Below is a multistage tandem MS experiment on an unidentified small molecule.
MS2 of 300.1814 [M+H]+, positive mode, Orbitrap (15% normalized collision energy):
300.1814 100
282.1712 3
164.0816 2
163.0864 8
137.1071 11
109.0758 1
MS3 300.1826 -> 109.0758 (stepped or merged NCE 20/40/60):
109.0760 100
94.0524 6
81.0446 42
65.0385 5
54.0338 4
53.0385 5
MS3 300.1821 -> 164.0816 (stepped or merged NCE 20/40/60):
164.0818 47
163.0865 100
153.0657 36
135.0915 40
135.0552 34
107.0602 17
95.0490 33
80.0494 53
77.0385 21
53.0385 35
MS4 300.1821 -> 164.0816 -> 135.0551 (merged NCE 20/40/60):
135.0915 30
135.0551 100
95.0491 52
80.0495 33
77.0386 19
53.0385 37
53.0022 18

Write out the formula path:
C16H22N5O+ -(C10H13N3O)-> C6H9N2+
C16H22N5O+ -(C8H12N2)-> C8H10N3O+ -(CH3N)-> C7H7N2O+
{"formula": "C16H21N5O", "smiles": "CCCc1nccnc1NC(=O)c1cc(C2CC2)nn1CC"}
